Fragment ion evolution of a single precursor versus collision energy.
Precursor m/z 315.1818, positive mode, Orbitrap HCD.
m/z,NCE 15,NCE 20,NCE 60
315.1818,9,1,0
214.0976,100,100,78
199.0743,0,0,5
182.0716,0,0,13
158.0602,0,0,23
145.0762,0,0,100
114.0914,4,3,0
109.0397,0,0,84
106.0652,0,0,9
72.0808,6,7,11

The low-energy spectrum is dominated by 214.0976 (C12H12N3O+), the high-energy spectrum by 145.0762 (C9H9N2+).
{"adduct": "[M+H]+", "fragments": "214.0976 C12H12N3O+; 182.0716 C11H8N3+; 145.0762 C9H9N2+; 109.0397 C5H5N2O+; 72.0808 C4H10N+", "formula": "C17H22N4O2", "smiles": "COc1ccnc(Nc2ccc(CN(C(C)=O)C(C)C)cc2)n1"}
